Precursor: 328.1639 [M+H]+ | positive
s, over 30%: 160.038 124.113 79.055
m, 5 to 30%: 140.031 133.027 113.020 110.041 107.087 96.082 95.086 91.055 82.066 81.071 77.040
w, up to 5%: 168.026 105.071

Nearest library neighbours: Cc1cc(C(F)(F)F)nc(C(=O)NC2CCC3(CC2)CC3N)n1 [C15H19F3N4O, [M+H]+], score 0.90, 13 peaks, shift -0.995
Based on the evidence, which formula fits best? C16H20F3N3O
What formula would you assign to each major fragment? 168.026 C8H4F2NO+; 160.038 C7H5F3N+; 124.113 C8H14N+; 96.082 C6H10N+; 95.086 C7H11+; 82.066 C5H8N+; 81.071 C6H9+
SMILES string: NC1CC12CCC(NC(=O)Cc1cccc(C(F)(F)F)n1)CC2
MS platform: Bruker timsTOF Pro 2
Which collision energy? 60 eV
Collision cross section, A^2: 169.0
